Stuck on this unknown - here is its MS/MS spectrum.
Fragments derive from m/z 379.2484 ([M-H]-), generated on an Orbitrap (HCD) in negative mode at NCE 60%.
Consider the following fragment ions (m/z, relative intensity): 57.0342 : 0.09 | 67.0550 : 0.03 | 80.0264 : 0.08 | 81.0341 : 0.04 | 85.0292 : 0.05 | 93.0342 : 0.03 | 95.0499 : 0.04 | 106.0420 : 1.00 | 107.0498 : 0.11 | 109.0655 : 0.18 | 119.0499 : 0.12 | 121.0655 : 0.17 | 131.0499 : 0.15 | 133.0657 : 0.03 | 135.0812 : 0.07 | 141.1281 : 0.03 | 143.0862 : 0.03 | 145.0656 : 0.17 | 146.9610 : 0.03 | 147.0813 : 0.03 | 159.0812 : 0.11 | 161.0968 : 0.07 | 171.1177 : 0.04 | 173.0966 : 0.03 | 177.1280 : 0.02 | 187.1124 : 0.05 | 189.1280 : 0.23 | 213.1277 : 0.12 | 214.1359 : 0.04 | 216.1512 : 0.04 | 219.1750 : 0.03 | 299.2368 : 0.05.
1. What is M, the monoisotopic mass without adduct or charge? 380.2563
2. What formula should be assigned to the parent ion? C22H35O5-
3. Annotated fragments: 189.1280 C13H17O-; 109.0655 C7H9O-; 106.0420 C7H6O-
4. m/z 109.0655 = C7H9O-
5. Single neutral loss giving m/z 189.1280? C9H18O4
6. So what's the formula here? C22H36O5
7. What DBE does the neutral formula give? 5
8. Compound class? Fatty Acyls / Fatty acids and conjugates
9. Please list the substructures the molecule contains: carboxylic acid, ketone, alcohol
10. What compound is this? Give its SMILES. CCCCC(C)CC(O)C=CC1C(O)CC(=O)C1CCCCC=CC(=O)O
11. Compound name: Limaprost
